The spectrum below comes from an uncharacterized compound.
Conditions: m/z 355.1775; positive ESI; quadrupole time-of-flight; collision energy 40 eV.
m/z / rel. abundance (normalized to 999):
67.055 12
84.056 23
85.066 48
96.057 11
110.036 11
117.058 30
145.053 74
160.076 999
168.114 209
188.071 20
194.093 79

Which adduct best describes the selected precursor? [M+H]+
Formula, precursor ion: C19H23N4O3+
Assigned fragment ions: 194.093 C9H12N3O2+, 168.114 C8H14N3O+, 160.076 C10H10NO+, 85.066 C5H9O+
Product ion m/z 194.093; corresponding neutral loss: C10H11NO
Anyone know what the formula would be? C19H22N4O3
Anyone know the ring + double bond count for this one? 11
Connectivity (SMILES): COc1ccc2[nH]cc(CC(=O)Nc3cnn(CC4CCCO4)c3)c2c1
